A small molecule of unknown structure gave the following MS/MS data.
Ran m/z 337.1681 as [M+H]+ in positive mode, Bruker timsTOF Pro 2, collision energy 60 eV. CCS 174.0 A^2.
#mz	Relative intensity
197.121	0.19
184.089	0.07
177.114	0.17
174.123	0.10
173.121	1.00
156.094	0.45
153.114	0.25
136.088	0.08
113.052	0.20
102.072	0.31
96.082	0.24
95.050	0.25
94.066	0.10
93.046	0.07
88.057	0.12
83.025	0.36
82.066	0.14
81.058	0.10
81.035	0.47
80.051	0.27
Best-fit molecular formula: C16H21FN4O3. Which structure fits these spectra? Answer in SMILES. Cc1nnc(N2CC(F)CC2CN(C)C(=O)CCc2ccoc2)o1.
